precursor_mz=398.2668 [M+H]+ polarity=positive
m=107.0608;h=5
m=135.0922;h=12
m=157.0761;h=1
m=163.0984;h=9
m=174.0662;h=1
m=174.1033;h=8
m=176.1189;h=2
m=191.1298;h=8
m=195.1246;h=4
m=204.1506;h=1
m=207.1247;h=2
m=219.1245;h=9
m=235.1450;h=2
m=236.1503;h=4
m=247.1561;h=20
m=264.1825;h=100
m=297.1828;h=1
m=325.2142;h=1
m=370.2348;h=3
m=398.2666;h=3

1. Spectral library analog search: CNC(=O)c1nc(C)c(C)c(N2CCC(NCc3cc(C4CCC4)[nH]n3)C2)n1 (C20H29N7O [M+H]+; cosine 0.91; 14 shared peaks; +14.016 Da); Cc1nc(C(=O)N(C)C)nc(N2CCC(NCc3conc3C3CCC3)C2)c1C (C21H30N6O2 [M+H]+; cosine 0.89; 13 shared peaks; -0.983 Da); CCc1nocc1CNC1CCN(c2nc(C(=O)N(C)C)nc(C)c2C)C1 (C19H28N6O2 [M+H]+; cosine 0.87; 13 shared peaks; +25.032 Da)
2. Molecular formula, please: C21H31N7O
3. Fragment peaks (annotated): 264.1825 C13H22N5O+, 247.1561 C13H19N4O+, 219.1245 C11H15N4O+, 163.0984 C8H11N4+, 135.0922 C8H11N2+
4. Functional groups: amide, secondary amine, pyrrolidine, pyrazole, pyrimidine
5. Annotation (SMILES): Cc1nc(C(=O)N(C)C)nc(N2CCC(NCc3cc(C4CCC4)[nH]n3)C2)c1C
6. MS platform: Bruker timsTOF Pro 2
7. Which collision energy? 40 eV
8. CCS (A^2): 202.3
